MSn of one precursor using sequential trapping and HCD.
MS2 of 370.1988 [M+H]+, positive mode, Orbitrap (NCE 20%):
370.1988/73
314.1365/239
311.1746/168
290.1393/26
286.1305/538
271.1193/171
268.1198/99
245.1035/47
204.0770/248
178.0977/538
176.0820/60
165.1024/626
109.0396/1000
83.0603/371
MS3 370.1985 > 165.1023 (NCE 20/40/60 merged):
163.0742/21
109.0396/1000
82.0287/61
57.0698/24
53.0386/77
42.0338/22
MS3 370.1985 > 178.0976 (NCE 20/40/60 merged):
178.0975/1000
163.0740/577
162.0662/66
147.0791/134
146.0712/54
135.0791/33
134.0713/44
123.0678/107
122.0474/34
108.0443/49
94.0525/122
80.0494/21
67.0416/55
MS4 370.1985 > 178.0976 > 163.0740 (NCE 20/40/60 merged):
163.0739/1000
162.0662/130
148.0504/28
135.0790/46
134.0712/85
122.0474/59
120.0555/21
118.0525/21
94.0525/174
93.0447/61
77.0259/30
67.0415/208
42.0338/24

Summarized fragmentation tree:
C18H24N7O2+ -(C9H11N5O)-> C9H13N2O+
C18H24N7O2+ -(C9H12N4O)-> C9H12N3O+ -(CH3)-> C8H9N3O+
- From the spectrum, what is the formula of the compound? C18H23N7O2
- Give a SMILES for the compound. COc1ccc(NC(=O)c2cnn(C(C)(C)C)c2C)cc1-n1nnnc1C
